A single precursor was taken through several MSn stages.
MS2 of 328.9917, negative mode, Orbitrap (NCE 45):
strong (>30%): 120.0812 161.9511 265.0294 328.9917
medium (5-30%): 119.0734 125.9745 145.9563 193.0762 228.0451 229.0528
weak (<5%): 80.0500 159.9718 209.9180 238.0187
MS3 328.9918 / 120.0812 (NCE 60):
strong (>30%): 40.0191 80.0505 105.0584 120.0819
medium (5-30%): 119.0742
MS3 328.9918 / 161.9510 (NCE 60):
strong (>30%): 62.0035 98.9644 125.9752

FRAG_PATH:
C13H11Cl2N2O2S-, minus C5HCl2NO2S gives C8H10N-
Adduct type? [M-H]-
MolecularFormula: C13H12Cl2N2O2S
Which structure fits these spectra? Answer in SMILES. c1(Cl)cc(S(=O)(=O)Nc2cc(C)cc(C)c2)cnc1Cl
